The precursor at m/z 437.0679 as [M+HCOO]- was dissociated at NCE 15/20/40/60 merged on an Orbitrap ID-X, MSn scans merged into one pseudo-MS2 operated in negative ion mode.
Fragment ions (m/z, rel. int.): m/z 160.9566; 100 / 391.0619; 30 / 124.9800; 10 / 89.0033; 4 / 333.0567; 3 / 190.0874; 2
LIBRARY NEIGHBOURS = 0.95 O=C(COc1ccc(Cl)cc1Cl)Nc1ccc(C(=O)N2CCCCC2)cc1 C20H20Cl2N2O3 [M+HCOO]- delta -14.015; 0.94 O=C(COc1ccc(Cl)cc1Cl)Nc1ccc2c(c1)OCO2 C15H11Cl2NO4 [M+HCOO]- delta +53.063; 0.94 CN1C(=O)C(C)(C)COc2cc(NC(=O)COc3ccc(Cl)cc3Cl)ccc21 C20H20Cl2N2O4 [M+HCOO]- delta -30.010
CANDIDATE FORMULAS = C19H18Cl2N2O3 (+0.6 ppm), C16H14F2N6S2 (+1.9 ppm), C21H8F4N4 (+3.0 ppm); 100 CHNOPSFCl formulas within 5 ppm
FORMULA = C19H18Cl2N2O3
SMILES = N(C(=O)COc1ccc(Cl)cc1Cl)c1cccc(N2CCCCC2=O)c1
